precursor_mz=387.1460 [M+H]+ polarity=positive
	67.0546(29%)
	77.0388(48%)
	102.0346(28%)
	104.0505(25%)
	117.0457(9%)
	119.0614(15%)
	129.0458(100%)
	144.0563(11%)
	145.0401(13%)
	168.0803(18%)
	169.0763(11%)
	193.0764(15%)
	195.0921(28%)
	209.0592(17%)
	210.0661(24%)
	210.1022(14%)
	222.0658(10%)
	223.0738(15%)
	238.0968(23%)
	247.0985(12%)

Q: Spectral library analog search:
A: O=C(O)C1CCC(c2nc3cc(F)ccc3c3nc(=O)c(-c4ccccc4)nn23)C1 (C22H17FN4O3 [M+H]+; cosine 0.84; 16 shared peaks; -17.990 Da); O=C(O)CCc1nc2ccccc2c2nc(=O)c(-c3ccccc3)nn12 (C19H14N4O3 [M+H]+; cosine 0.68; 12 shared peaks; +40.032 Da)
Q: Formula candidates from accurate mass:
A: C11H23FN6O6S (+0.9 ppm), C22H18N4O3 (+2.2 ppm), C13H25Cl2FN6O2 (-3.3 ppm), C11H20F2N6O7 (+6.7 ppm); 124 CHNOPSFCl formulas within 10 ppm
Q: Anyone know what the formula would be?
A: C22H18N4O3
Q: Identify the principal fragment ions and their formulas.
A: 247.0985 C15H11N4+; 77.0388 C6H5+; 67.0546 C5H7+
Q: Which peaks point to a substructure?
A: 77.0388 = phenyl
Q: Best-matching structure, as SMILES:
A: O=C(O)C1CCC(c2nc3ccccc3c3nc(=O)c(-c4ccccc4)nn23)C1
Q: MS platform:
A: Bruker timsTOF Pro 2
Q: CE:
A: 60 eV
Q: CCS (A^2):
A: 190.4
